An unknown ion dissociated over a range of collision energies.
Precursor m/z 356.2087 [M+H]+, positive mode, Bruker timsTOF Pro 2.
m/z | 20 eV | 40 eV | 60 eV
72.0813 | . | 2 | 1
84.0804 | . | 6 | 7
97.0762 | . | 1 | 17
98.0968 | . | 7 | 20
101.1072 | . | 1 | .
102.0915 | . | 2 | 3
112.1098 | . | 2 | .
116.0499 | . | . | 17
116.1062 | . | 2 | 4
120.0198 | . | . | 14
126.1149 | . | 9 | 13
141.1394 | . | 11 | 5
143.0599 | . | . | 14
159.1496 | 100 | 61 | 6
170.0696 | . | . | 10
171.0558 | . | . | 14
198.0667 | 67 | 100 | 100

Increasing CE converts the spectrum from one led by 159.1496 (C8H19N2O+) to one led by 198.0667 (C11H8N3O+).
Q: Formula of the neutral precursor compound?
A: C19H25N5O2
Q: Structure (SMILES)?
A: CC(O)CN1CCN(C(=O)Nc2cnc(-c3ccccc3)nc2)C(C)C1
Q: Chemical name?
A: 4-(2-hydroxypropyl)-2-methyl-N-(2-phenylpyrimidin-5-yl)piperazine-1-carboxamide
